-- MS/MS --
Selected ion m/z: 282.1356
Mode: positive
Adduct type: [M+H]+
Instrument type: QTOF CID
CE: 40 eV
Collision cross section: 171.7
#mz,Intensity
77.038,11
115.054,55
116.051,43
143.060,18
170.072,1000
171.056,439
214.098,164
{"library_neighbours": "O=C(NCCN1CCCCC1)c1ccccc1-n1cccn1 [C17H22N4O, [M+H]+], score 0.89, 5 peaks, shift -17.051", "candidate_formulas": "C15H15N5O (+2.4 ppm), C14H19NO5 (+7.1 ppm), C10H21FN3O3P (-7.6 ppm), C11H21ClFN3O2 (-8.2 ppm); 17 CHNOPSFCl formulas within 10 ppm", "formula": "C15H15N5O", "smiles": "O=C(NCCn1ccnc1)c1cc(-c2ccccc2)[nH]n1"}
